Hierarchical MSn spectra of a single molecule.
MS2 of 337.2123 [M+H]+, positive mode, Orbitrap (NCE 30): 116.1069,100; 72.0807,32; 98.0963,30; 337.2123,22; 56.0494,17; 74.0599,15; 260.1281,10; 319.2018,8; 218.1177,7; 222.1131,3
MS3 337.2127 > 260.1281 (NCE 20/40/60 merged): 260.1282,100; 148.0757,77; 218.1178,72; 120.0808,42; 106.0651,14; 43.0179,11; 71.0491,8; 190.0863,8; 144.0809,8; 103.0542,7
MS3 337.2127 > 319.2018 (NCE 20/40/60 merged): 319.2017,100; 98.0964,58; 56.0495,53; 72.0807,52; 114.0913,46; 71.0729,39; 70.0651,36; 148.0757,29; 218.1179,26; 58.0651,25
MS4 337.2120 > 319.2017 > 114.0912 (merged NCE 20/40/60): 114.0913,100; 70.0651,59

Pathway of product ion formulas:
C18H29N2O4+ -(C3H11NO)-> C15H18NO3+
C18H29N2O4+ -(H2O)-> C18H27N2O3+ -(C12H15NO2)-> C6H12NO+
FORMULA	C18H28N2O4
NAME	acebutolol
SMILES	CCCC(=O)Nc1ccc(OCC(O)CNC(C)C)c(C(C)=O)c1
